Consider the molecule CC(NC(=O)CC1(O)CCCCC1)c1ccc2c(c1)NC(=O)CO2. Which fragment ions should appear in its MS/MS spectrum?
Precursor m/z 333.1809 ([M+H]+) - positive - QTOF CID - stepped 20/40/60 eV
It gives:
91.055 (rel. 7) [C7H7+] 103.055 (rel. 2) [C8H7+] 106.066 (rel. 3) [C7H8N+] 119.050 (rel. 8) [C8H7O+] 120.081 (rel. 3) [C8H10N+] 140.108 (rel. 6) [C8H14NO+] 148.076 (rel. 11) [C9H10NO+] 176.072 (rel. 100) [C10H10NO2+]
CCS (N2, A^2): 186.2
